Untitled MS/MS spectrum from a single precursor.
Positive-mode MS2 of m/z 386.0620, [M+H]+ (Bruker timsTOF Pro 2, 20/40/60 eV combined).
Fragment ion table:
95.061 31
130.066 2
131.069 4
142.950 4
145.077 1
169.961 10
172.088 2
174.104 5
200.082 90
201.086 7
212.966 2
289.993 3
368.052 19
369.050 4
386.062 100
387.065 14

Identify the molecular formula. C17H16BrN5O
Putative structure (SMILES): Cc1cc(C)n(-c2ccc(C(=O)Nc3ccc(Br)c(C)n3)cn2)n1
Name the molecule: N-(5-bromo-6-methylpyridin-2-yl)-6-(3,5-dimethyl-1H-pyrazol-1-yl)pyridine-3-carboxamide
